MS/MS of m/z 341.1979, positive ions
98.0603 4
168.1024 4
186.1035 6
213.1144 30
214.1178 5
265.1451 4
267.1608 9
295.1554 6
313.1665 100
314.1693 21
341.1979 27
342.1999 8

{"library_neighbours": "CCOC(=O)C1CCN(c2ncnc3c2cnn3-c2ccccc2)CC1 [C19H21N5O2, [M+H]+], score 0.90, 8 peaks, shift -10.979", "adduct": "[M+H]+", "candidate_formulas": "C19H24N4O2 (+2.1 ppm), C17H29N2O3P (-2.8 ppm), C14H25ClN8 (+4.6 ppm), C13H26F2N4O4 (-4.7 ppm), C14H30FN2O4P (-6.2 ppm); 39 CHNOPSFCl formulas within 10 ppm", "formula": "C19H24N4O2", "fragments": "313.1665 C17H21N4O2+; 295.1554 C17H19N4O+; 267.1608 C16H19N4+; 213.1144 C12H13N4+; 186.1035 C11H12N3+", "neutral_losses": "C2H4 (ethylene) to 313.1665; C2H6O (ethanol) to 295.1554", "smiles": "CCOC(=O)C1CCN(c2nc(-c3cccnc3)nc(C)c2C)CC1", "instrument": "Bruker timsTOF Pro 2", "collision_energy": "40 eV", "ccs": "187.3"}
